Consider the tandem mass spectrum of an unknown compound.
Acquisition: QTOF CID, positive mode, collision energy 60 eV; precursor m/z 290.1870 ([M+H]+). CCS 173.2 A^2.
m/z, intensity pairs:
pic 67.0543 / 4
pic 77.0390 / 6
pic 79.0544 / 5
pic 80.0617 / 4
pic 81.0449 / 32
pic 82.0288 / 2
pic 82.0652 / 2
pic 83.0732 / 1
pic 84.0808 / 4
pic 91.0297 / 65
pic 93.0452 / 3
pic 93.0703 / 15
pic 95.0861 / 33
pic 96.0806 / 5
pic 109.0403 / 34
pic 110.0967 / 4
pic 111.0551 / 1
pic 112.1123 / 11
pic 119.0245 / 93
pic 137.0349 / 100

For [M+H]+ the neutral molecule weighs 290.1870 - 1.0073 = 289.1797.
Accurate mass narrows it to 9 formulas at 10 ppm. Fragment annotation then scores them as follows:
C9H23N9S 0.0 ppm, 28%
C16H23N3O2 +2.4 ppm, 90%
C11H24ClN7 +5.4 ppm, 56%
C9H20FN9O +7.7 ppm, 30%
Best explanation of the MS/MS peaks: C16H23N3O2 (+2.4 ppm, RDBE 7).
Taking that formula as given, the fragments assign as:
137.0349 C6H5N2O2+, loss of C10H19N
119.0245 C6H3N2O+, loss of C10H21NO
112.1123 C7H14N+, loss of C9H10N2O2
109.0403 C5H5N2O+, loss of C11H19NO
95.0861 C7H11+, loss of C9H13N3O2
93.0703 C7H9+, loss of C9H15N3O2
91.0297 C5H3N2+, loss of C11H21NO2
81.0449 C4H5N2+, loss of C12H19NO2
77.0390 C6H5+, loss of C10H19N3O2
Note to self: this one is CC(C)Oc1ncccc1NC(=O)N1CCCC2(CC2)C1, C16H23N3O2.
